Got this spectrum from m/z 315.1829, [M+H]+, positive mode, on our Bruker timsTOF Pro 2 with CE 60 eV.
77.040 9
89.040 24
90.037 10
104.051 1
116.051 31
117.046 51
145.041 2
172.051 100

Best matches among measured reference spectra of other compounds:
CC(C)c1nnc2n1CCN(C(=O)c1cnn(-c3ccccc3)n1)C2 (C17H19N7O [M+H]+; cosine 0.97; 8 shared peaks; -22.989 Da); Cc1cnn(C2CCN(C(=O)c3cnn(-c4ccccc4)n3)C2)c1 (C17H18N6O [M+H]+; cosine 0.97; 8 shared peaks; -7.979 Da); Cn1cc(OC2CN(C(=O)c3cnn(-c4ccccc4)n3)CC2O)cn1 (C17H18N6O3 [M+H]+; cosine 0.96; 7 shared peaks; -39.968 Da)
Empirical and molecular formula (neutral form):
C17H22N4O2
Which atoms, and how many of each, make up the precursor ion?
C17H23N4O2+
Main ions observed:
172.051 C9H6N3O+; 77.040 C6H5+
Structurally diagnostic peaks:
77.040 = phenyl
Candidate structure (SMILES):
CC(O)CC1CCCCN1C(=O)c1cnn(-c2ccccc2)n1
